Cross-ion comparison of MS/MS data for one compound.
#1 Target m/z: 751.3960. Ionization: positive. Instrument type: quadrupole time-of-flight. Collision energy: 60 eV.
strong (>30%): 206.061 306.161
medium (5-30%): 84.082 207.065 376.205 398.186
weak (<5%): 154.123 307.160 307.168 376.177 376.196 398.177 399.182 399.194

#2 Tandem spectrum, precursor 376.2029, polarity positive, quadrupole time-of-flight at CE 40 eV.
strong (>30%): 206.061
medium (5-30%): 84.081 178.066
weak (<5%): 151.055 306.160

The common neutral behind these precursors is 375.1944 from 751.3960 as [2M+H]+; 375.1956 from 376.2029 as [M+H]+.
Which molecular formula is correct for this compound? C23H25N3O2. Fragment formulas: from the [2M+H]+ precursor, 306.161 C19H20N3O+; 206.061 C14H8NO+; 84.082 C5H10N+. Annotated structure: CC(C)C(=O)N1CCC(NC(=O)c2ccccc2-c2ccccc2C#N)CC1.
